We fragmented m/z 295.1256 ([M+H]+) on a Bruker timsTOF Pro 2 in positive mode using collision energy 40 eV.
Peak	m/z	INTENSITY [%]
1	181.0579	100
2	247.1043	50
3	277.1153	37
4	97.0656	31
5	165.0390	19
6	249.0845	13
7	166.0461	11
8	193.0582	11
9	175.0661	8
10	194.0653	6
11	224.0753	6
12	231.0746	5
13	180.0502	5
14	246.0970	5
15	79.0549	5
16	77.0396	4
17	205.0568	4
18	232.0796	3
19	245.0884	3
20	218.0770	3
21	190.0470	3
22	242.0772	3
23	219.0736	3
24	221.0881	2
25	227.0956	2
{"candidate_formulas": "C15H16F2N2O2 (+1.2 ppm), C13H21F2O3P (-4.5 ppm), C17H23ClS (-8.8 ppm); 30 CHNOPSFCl formulas within 10 ppm", "formula": "C15H16F2N2O2", "smiles": "OC1(CNc2ccnc3c(F)ccc(F)c23)CCOCC1"}
